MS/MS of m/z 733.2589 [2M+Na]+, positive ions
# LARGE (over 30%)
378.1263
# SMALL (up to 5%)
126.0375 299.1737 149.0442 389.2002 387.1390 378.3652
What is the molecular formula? C19H21N3O2S. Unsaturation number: 11. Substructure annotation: amide, thioether, benzene ring, pyridine. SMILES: Cc1ccc(C(=O)N2CSCC2C(=O)Nc2ccc(C)c(C)c2)cn1. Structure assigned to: N-(3,4-dimethylphenyl)-3-(6-methylpyridine-3-carbonyl)-1,3-thiazolidine-4-carboxamide. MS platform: Bruker timsTOF Pro 2. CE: 20/40/60 eV combined. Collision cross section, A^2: 266.9.
